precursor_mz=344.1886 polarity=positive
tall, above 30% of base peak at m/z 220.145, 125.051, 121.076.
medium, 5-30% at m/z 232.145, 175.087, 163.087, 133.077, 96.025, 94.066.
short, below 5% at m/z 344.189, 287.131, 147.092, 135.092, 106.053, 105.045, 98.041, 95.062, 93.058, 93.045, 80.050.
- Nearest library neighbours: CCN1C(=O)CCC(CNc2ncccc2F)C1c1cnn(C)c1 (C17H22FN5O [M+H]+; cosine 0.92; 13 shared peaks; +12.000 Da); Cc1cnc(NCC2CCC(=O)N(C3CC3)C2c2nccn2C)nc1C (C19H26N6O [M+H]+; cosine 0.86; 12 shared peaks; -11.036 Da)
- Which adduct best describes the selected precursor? [M+H]+
- Formula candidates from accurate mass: C18H22FN5O (+1.4 ppm), C10H26FN7O3S (+3.3 ppm), C14H31Cl2N3O2 (+5.8 ppm), C10H23F2N7O4 (+9.8 ppm); 37 CHNOPSFCl formulas within 10 ppm
- Best-fit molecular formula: C18H22FN5O
- Which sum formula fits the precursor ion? C18H23FN5O+
- Substructures: lactam, pyridine, pyrazole, aryl fluoride
- Proposed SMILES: Cn1cc(C2C(CNc3ccc(F)cn3)CCC(=O)N2C2CC2)cn1
- Instrument: Bruker timsTOF Pro 2
- Collision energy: stepped 20/40/60 eV
- Collision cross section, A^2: 179.3
